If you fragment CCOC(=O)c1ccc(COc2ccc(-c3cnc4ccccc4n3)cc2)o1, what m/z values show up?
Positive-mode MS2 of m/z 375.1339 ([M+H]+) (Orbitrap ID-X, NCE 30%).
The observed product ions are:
above 30% of base peak at m/z 153.055 [C8H9O3+].
5-30% at m/z 125.023 [C6H5O3+]; 222.079 [C14H10N2O+].
